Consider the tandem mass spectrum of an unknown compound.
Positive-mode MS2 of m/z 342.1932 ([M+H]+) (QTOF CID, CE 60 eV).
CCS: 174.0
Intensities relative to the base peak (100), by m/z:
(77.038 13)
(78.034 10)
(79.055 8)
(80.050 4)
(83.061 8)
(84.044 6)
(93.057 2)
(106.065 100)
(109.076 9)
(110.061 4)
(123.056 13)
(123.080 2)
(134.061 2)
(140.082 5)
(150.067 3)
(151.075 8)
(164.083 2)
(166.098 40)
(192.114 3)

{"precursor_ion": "C18H24N5O2+", "fragments": "166.098 C8H12N3O+; 123.056 C6H7N2O+; 106.065 C7H8N+", "formula": "C18H23N5O2", "groups": "amide; methoxy; aniline nitrogen; pyridine; piperazine; pyrimidine", "smiles": "COc1cc(C)nc(N2CCN(C(=O)CCc3ccncc3)CC2)n1"}
